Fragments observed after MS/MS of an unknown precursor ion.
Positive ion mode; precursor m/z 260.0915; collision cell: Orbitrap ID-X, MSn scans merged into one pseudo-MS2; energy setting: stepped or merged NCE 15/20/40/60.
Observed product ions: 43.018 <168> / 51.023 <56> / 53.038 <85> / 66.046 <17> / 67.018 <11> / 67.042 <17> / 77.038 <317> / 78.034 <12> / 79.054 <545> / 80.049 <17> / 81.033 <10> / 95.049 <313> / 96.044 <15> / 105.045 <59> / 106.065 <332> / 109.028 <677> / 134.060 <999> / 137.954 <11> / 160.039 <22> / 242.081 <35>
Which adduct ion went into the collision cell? [M+H]+
Enter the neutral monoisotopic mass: 259.0845
What's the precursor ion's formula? C14H14NO4+
Major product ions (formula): 134.060 C8H8NO+, 109.028 C6H5O2+, 79.054 C6H7+
What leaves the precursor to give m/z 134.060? C6H6O3
Formula: C14H13NO4
Functional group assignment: carboxylic acid, amide, benzene ring, furan
Structural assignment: C(=O)(Nc1c(C)cccc1C(=O)O)c1ccoc1C
Identified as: 3-methyl-2-(2-methylfuran-3-amido)benzoic acid
